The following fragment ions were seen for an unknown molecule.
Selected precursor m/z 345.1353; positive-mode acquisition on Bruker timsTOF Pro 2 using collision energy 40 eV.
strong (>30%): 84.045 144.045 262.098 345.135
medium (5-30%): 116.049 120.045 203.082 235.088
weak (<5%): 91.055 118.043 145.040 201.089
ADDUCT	[M+H]+
NEUTRAL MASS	344.1273
FORMULA	C20H16N4O2
GROUPS	amide; nitrile; benzene ring; pyrimidine
SMILES	Cc1cc(=O)[nH]c(-c2ccc(NC(=O)c3cccc(CC#N)c3)cc2)n1
